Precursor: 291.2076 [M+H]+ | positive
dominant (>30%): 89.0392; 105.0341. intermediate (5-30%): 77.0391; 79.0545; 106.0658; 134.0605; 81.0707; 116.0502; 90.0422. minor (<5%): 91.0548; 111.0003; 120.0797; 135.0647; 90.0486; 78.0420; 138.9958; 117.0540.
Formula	C17H26N2O2
Smiles	CCOC1CC(N(C)C(=O)c2ccc(CN)cc2)C1(C)C
Instrument	Bruker timsTOF Pro 2
Collision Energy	60 eV
